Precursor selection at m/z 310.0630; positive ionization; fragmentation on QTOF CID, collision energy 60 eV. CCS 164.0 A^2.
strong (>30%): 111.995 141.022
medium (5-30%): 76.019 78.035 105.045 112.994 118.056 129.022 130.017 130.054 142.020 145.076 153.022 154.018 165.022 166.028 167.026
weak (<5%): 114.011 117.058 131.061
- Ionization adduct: [M+H]+
- What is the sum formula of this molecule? C13H13Cl2N5
- SMILES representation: Clc1cnc(NC2CCN(c3ncccc3Cl)C2)nc1
